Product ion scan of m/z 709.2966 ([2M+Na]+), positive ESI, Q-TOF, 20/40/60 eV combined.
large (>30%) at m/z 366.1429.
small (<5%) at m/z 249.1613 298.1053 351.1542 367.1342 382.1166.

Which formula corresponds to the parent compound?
C18H21N3O4
Which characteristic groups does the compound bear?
carboxylic acid; amide; methoxy; benzene ring; pyrazole
Best-matching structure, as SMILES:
COc1ccc(C(=O)O)c2c1CN(C(=O)CC(C)n1cccn1)CC2
